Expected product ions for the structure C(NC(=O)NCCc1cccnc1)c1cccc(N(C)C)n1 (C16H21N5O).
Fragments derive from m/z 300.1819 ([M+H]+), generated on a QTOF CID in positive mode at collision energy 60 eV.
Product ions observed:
77.039:13[C6H5+] 79.055:9 92.050:11[C6H6N+] 93.058:10[C6H7N+] 94.066:100[C6H8N+] 106.066:75[C7H8N+] 120.069:30[C7H8N2+] 135.092:30[C8H11N2+]
